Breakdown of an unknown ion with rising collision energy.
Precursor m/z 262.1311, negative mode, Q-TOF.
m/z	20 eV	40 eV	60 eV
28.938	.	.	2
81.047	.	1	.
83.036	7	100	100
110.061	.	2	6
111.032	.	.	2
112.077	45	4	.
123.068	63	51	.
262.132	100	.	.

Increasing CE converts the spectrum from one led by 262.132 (C12H16N5O2-) to one led by 83.036 (C2H3N4-).
{"adduct": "[M-H]-", "fragments": "123.068 C5H7N4-; 112.077 C6H10NO-; 83.036 C2H3N4-", "formula": "C12H17N5O2", "smiles": "CC1(C(=O)Nc2nncn2C2CC2)CCCNC1=O"}
